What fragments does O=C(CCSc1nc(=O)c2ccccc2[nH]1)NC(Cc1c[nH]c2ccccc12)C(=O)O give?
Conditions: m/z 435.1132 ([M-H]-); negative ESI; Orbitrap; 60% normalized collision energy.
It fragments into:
(41.998,39%) (CNO-)|(72.975,31%)|(74.024,43%) (C2H4NO2-)|(116.050,63%) (C8H6N-)|(157.076,35%)|(159.055,100%)|(189.011,37%) (C9H5N2OS-)|(203.027,28%) (C10H7N2OS-)
